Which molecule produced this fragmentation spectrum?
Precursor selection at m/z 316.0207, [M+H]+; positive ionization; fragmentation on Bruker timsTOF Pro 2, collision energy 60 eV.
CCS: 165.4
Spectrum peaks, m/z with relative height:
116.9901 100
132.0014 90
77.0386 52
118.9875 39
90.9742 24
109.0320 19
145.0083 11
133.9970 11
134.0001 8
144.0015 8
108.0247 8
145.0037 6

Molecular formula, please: C13H11ClFNO3S. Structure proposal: COc1ccccc1S(=O)(=O)Nc1ccc(F)c(Cl)c1.
